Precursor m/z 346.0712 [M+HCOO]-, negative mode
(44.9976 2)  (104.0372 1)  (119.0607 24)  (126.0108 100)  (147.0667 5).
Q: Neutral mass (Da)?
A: 301.0730
Q: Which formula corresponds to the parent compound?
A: C14H12ClN5O
Q: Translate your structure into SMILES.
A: Cn1nnc2cc(NC(=O)Nc3ccc(Cl)cc3)ccc21
Q: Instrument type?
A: Orbitrap ID-X
Q: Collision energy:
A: 60% (normalized)
